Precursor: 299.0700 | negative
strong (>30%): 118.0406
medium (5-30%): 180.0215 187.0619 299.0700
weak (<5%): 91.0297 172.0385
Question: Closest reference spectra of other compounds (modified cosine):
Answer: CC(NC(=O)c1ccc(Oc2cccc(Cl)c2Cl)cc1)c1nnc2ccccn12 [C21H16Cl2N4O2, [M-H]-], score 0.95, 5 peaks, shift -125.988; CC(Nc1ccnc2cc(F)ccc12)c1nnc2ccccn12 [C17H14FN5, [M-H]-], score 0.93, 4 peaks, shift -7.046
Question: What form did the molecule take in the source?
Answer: [M-H]-
Question: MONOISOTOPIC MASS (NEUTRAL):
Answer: 300.0778
Question: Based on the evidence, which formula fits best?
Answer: C15H13ClN4O
Question: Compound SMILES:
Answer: CC(NC(=O)c1ccc(Cl)cc1)c1nnc2ccccn12
Question: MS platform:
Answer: Orbitrap ID-X
Question: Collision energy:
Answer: 30% (normalized)
